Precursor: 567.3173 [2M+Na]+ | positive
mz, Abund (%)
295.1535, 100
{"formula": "C15H20N4O", "precursor_ion": "C30H40N8NaO2+", "instrument": "Bruker timsTOF Pro 2", "collision_energy": "40 eV", "ccs": "237.2"}
